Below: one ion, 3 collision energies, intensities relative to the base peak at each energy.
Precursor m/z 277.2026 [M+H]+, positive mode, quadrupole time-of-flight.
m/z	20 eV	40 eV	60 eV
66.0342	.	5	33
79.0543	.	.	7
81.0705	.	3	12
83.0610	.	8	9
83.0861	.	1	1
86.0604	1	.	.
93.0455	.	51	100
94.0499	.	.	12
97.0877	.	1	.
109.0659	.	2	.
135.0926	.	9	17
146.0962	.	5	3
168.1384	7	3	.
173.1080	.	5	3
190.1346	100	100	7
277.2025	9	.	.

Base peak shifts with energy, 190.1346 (C11H16N3+) first, then 93.0455 (C5H5N2+) at the top of the ramp.
Best-fit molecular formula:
C15H24N4O
Assigned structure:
CCCNC(=O)C1(NCc2cncnc2)CCCCC1
